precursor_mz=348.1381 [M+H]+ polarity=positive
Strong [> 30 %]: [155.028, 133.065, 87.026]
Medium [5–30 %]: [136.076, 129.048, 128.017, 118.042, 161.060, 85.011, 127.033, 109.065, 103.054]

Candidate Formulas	C9H23ClFN7O2S (+0.5 ppm), C10H27ClN5O2PS (-1.0 ppm), C17H21N3O3S (+1.3 ppm); 71 CHNOPSFCl formulas within 10 ppm
Formula	C17H21N3O3S
Smiles	COc1ccc(C(CC(=O)Nc2nc(C)c(C)s2)NC(C)=O)cc1
Instrument	Bruker timsTOF Pro 2
Collision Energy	60 eV
Ccs	187.2
